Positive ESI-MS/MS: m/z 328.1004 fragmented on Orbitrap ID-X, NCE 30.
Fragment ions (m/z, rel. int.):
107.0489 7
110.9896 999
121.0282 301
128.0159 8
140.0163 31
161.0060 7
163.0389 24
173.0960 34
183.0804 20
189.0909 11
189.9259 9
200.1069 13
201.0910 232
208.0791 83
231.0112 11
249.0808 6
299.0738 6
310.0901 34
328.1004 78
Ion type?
[M+H]+
State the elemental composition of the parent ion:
C18H18NO3S+
Which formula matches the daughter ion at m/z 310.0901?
C18H16NO2S+
What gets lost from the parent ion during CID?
H2O (water) to 310.0901
Composition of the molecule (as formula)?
C18H17NO3S
Detected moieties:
amide; ketone; benzene ring; piperidine; thiophene
Structure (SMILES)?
O=C1CC2(CCN(C(=O)c3cccs3)CC2)Oc2ccccc21
